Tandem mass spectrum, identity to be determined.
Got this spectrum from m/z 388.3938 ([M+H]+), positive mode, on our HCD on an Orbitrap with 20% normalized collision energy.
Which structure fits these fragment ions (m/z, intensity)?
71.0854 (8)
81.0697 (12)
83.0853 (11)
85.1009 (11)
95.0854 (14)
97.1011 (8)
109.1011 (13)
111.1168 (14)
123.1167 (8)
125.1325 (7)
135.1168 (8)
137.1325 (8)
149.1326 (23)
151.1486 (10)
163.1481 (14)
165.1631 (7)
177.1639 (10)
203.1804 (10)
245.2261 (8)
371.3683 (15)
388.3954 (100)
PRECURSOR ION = C27H50N+
FRAGMENTS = 371.3683 C27H47+; 149.1326 C11H17+; 111.1168 C8H15+
NEUTRAL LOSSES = H3N (ammonia) to 371.3683
FORMULA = C27H49N
RDBE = 4
GROUPS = primary amine; steroid-type tetracycle
SMILES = C12(C)CCC3C(CCC4CC(N)CCC43C)C1CCC2C(C)CCCC(C)C
